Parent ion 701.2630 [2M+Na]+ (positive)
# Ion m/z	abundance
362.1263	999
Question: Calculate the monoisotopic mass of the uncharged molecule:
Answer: 339.1365
Question: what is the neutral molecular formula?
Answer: C14H21N5O3S
Question: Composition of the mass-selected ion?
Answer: C28H42N10NaO6S2+
Question: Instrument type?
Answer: Bruker timsTOF Pro 2
Question: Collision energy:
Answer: 40 eV
Question: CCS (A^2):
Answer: 272.6
